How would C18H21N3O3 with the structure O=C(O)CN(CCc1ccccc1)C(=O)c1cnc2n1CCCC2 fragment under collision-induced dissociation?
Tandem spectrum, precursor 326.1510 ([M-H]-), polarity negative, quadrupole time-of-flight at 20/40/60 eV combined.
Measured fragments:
minor, ≤ 5 %:
282.161 [C17H20N3O-]
moderate, 5–30 %:
91.055 [C7H7-], 190.098 [C10H12N3O-], 222.088 [C10H12N3O3-]
major, > 30 %:
121.077 [C7H9N2-], 178.098 [C9H12N3O-], 326.152 [C18H20N3O3-]
